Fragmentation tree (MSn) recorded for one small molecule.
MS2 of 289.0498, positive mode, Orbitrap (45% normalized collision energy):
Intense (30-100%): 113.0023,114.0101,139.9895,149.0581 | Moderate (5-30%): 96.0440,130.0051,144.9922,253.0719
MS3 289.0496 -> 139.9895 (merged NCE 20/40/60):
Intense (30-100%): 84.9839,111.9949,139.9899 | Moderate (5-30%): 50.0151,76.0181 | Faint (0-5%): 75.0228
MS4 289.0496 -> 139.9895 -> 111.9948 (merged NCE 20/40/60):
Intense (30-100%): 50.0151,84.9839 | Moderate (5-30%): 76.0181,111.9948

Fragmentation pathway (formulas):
C13H10ClN4O2+ -(C7H7N3O)-> C6H3ClNO+ -(CO)-> C5H3ClN+
Adduct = [M+H]+
Formula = C13H9ClN4O2
Smiles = O=C(Nc1ccc2[nH]c(=O)[nH]c2c1)c1ccncc1Cl
